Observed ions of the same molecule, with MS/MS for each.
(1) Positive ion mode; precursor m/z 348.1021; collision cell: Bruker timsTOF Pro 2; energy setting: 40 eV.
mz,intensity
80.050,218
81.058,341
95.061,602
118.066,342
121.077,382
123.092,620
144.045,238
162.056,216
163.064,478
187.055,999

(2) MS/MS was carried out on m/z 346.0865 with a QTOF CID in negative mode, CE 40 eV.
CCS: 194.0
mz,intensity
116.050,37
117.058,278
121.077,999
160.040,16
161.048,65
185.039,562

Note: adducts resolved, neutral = 347.0948 from 348.1021 as [M+H]+, 347.0938 from 346.0865 as [M-H]-.
Q: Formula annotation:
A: C16H17N3O4S
Q: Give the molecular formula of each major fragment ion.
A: from the [M+H]+ precursor, 163.064 C9H9NO2+; 123.092 C7H11N2+; 121.077 C7H9N2+; 118.066 C8H8N+; 95.061 C5H7N2+
Q: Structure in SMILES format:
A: Cn1nc(C2CC2)cc1S(=O)(=O)N1CCc2ccc(C(=O)O)cc21
Q: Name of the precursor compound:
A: 1-[(3-cyclopropyl-1-methyl-1H-pyrazol-5-yl)sulfonyl]-2,3-dihydro-1H-indole-6-carboxylic acid
